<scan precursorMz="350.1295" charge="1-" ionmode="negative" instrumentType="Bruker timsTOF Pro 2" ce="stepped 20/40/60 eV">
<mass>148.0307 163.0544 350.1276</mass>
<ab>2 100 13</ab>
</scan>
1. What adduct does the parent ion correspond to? [M-H]-
2. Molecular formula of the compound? C15H21N5O3S
3. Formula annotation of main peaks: 163.0544 C5H11N2O2S-
4. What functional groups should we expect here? sulfonamide; urea; pyridine; pyrrolidine; imidazole
5. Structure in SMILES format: O=S(C)(=O)NC1CCN(C(=O)NCCc2cn3ccccc3n2)C1
6. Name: N-(2-{imidazo[1,2-a]pyridin-2-yl}ethyl)-3-methanesulfonamidopyrrolidine-1-carboxamide
